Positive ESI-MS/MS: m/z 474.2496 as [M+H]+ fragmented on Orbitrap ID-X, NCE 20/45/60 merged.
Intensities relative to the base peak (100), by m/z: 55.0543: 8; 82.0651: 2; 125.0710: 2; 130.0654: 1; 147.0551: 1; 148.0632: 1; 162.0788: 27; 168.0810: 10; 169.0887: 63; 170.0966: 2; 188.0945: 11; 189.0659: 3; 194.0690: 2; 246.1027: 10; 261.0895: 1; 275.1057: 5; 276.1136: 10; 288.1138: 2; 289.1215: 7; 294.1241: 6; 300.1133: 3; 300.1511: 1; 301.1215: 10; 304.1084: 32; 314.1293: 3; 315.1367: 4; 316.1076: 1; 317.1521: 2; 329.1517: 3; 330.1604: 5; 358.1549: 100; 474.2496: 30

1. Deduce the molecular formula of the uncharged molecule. C27H31N5O3
2. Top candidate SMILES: COc1cc(C(=O)N2CCC(O)C(N)C2)cc2nc(-c3cc4ccccc4n3CC3CC3)n(C)c12
